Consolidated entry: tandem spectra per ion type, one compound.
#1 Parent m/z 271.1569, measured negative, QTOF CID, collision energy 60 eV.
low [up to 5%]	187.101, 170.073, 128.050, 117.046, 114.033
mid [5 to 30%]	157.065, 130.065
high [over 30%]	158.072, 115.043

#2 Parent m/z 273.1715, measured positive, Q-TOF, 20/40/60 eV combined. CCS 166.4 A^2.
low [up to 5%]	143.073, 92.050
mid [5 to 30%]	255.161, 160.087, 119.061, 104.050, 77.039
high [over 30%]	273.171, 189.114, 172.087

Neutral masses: 272.1642 from 271.1569 as [M-H]-, 272.1642 from 273.1715 as [M+H]+.
Which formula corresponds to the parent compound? C15H20N4O. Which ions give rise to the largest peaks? from the [M+H]+ precursor, 255.161 C15H19N4+; 189.114 C10H13N4+; 172.087 C10H10N3+; 160.087 C9H10N3+; 77.039 C6H5+. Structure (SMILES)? CC(C)CC(=O)NCCc1nc(-c2ccccc2)n[nH]1.
